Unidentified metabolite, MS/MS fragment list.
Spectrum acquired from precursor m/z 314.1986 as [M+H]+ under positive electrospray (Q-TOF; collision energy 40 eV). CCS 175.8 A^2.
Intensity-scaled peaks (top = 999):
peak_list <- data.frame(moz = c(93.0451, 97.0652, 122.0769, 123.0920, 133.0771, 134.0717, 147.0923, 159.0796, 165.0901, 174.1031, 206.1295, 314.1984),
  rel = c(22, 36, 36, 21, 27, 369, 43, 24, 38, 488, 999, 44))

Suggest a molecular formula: C17H23N5O
Tentative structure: COC1CC(CNc2ccnc(C)c2)N(c2cc(C)ncn2)C1
